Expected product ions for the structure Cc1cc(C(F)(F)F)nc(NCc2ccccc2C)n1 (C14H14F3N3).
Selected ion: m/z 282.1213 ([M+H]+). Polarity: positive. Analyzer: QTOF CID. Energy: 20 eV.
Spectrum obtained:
strong (>30%): 105.0703 [C8H9+] 190.0594 [C7H7F3N3+] 282.1217 [C14H15F3N3+]
